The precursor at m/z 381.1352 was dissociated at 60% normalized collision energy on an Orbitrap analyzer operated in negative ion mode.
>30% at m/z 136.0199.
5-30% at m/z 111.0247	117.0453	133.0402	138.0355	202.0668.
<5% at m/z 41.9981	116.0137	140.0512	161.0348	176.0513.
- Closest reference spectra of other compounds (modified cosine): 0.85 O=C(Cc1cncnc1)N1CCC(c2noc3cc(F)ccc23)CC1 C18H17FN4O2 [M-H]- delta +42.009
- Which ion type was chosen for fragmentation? [M-H]-
- Possible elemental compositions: C8H19F5N10S (-2.7 ppm), C14H26N2O8S (+3.9 ppm), C20H19FN4O3 (-4.3 ppm); 57 CHNOPSFCl formulas within 5 ppm
- Provide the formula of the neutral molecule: C20H19FN4O3
- Proposed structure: O=C(NCC(=O)N1CCC(c2noc3cc(F)ccc23)CC1)c1cccnc1
